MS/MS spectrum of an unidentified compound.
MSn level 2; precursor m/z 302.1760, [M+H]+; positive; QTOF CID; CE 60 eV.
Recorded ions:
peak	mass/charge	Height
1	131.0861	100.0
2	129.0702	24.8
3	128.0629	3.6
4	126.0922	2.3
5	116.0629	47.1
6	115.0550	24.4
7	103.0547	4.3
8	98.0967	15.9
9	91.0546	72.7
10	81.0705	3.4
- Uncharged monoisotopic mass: 301.1678
- Elemental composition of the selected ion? C18H24NO3+
- Identify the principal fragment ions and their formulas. 131.0861 C10H11+, 129.0702 C10H9+, 116.0629 C9H8+, 115.0550 C9H7+, 91.0546 C7H7+
- formula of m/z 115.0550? C9H7+
- Identify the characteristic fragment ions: 91.0546 = benzyl/tropylium
- Which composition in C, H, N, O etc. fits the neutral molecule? C18H23NO3
- Elucidated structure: CC1CCC(C(=O)O)CN1C(=O)Cc1ccc2c(c1)CCC2
